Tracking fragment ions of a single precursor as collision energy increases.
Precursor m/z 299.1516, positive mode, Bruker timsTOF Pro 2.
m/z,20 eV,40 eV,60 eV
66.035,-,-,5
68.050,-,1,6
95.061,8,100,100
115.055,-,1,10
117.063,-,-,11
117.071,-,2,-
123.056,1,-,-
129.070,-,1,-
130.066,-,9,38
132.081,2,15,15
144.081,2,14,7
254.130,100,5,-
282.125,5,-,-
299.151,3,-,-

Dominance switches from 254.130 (C15H16N3O+) to 95.061 (C5H7N2+) across the collision energy range.
{"adduct": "[M+H-H2O]+", "fragments": "254.130 C15H16N3O+; 95.061 C5H7N2+", "formula": "C16H20N4O3", "smiles": "C1CCC(O)(CC(N)=O)CN1CC(=O)Nc1cccc(C#N)c1"}
